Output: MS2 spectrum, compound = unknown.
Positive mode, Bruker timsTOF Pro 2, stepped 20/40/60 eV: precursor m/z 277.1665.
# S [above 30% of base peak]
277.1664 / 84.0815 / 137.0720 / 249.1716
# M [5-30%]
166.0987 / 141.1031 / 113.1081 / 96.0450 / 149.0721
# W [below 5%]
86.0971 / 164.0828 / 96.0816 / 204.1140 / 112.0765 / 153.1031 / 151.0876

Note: [M+H]+ assumed; M = 277.1665 - 1.0073 = 276.1592 Da.
Candidates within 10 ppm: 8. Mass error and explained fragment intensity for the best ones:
C11H21FN4O3 -2.0 ppm, 45%
C14H20N4O2 +2.2 ppm, 100%
C12H25N2O3P -3.8 ppm, 45%
C13H25ClN2O2 -4.5 ppm, 40%
C9H21ClN8 +5.3 ppm, 69%
The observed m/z 249.1716 matches C13H21N4O+, which is contained in C14H20N4O2 and absent from C9H21ClN8.
Fragment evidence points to C14H20N4O2; deviation +2.2 ppm, 7 rings plus double bonds.
Product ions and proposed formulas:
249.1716 C13H21N4O+, loss of carbon monoxide (CO)
166.0987 C8H12N3O+, loss of C6H9NO
141.1031 C7H13N2O+, loss of C7H8N2O
137.0720 C7H9N2O+, loss of C7H12N2O
113.1081 C6H13N2+, loss of C8H8N2O2
96.0450 C5H6NO+, loss of C9H15N3O
84.0815 C5H10N+, loss of C9H11N3O2
Bond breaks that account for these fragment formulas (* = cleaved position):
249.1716 *NCCCCC(*)N1CCc2ncnc(OC)c2C1
166.0987 *N1CCc2ncnc(OC)c2C1
96.0450 *CCCCNC(*)=O
Result: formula C14H20N4O2, SMILES COc1ncnc2c1CN(C1CCCCNC1=O)CC2
